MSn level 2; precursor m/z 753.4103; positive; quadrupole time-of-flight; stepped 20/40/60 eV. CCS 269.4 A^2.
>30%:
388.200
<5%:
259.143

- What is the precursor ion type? [2M+Na]+
- So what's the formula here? C22H27N3O2
- What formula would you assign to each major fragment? 388.200 C22H27N3NaO2+
- Assigned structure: O=C(CNC(=O)C12CC3CC(CC(C3)C1)C2)NCc1cc2ccccc2[nH]1
- What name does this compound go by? 2-[(adamantan-1-yl)formamido]-N-[(1H-indol-2-yl)methyl]acetamide
